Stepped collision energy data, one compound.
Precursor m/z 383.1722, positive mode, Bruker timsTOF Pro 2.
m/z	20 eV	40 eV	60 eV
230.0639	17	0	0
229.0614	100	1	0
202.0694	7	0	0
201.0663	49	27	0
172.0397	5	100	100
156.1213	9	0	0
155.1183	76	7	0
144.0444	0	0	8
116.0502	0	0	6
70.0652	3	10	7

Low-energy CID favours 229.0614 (C12H9N2O3+), whereas high-energy CID favours 172.0397 (C10H6NO2+).
{"adduct": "[M+H]+", "formula": "C20H22N4O4", "smiles": "O=C(NCC(=O)N1CCCC1C(=O)NC1CC1)c1cnc2ccccc2c1O"}
